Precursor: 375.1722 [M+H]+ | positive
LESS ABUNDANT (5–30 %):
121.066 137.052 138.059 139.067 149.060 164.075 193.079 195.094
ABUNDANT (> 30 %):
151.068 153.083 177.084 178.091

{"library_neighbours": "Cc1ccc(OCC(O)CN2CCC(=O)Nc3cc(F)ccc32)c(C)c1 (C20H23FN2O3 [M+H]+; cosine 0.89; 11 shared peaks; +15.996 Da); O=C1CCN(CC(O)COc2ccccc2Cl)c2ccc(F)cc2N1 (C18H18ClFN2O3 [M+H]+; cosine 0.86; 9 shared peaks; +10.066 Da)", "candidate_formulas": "C11H25F2N6O4P (+1.7 ppm), C15H27ClN6OS (-1.7 ppm), C20H23FN2O4 (+2.0 ppm), C13H26N8OS2 (-5.8 ppm); 90 CHNOPSFCl formulas within 10 ppm", "formula": "C20H23FN2O4", "fragments": "178.091 C10H11FN2+; 153.083 C8H10FN2+; 151.068 C8H8FN2+", "smiles": "CCOc1ccc(OCC(O)CN2CCC(=O)Nc3cc(F)ccc32)cc1", "instrument": "Bruker timsTOF Pro 2", "collision_energy": "40 eV", "ccs": "189.8"}
